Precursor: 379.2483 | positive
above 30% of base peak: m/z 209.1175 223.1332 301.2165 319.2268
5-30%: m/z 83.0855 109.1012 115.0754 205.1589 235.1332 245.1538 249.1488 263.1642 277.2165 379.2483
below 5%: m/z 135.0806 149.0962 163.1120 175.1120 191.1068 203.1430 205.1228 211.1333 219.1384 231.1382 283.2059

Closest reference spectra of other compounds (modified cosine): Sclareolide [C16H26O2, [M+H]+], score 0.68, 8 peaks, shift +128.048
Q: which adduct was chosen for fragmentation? [M+H]+
Formulas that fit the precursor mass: C18H30F4N4 (+1.0 ppm), C22H34O5 (+1.1 ppm), C16H27FN10 (+1.6 ppm), C19H35FO6 (-2.0 ppm); 16 CHNOPSFCl formulas within 5 ppm
Empirical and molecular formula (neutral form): C22H34O5
Precursor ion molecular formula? C22H35O5+
What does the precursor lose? C2H4O2 (acetic acid) to 319.2268
Predicted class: Prenol lipids / Diterpenoids
Can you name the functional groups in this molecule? carboxylic acid, ester, ketone
What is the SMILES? CC(=O)OC1C(=O)C(C)=C(CCC(C)CC(=O)O)C2(C)CCCC(C)(C)C12
Instrument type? Orbitrap ID-X
Collision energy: NCE 15
